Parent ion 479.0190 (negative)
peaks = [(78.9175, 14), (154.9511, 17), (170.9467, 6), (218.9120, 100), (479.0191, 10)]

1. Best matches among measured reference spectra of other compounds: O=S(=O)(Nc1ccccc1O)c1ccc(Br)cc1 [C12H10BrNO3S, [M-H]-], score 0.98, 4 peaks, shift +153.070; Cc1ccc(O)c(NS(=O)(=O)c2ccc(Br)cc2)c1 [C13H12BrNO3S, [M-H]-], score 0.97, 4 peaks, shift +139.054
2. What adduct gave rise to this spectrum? [M-H]-
3. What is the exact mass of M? 480.0267
4. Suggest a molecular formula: C19H18BrFN4O3S
5. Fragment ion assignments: 218.9120 C6H4BrO2S-, 78.9175 Br-
6. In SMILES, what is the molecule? O=C(CCCS(=O)(=O)c1ccc(Br)cc1)Nc1ncn(Cc2cccc(F)c2)n1
7. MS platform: Bruker timsTOF Pro 2
8. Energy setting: stepped 20/40/60 eV
9. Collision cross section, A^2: 203.7
